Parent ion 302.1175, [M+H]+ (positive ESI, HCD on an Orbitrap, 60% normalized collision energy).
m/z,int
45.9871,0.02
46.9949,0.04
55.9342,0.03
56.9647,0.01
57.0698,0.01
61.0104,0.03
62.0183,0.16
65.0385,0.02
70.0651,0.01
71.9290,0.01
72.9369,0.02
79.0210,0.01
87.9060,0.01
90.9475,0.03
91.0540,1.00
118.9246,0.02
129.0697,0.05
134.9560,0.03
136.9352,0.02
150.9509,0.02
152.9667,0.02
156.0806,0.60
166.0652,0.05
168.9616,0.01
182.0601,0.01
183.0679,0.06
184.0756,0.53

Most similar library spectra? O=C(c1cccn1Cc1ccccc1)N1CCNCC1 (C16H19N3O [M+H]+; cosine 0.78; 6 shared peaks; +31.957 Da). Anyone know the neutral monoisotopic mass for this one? 301.1103. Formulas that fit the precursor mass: C20H15NO2 (-0.2 ppm), C12H17ClFN5O (-1.1 ppm), C10H24NO5PS (-3.5 ppm); 24 CHNOPSFCl formulas within 5 ppm. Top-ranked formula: C20H15NO2. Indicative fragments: 91.0540 = benzyl/tropylium. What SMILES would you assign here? O=C(Cc1ccccc1)Nc1ccc2c(c1)oc1ccccc12.
